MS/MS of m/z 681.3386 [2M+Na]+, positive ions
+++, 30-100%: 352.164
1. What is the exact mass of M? 329.1739
2. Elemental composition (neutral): C18H23N3O3
3. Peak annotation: 352.164 C18H23N3NaO3+
4. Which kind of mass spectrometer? Bruker timsTOF Pro 2
5. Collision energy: 20 eV
6. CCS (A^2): 266.2
